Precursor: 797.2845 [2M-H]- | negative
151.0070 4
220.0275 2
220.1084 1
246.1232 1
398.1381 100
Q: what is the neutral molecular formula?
C20H22ClN5O2
Functional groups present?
amide; aniline nitrogen; nitrile; benzene ring; piperazine; pyrazole; aryl chloride
Suggested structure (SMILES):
CC1Cc2c(C(=O)N3CCN(c4ccc(C#N)cc4Cl)CC3)n[nH]c2C(C)O1
Instrument:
Bruker timsTOF Pro 2
CE:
40 eV
Collision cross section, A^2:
281.4
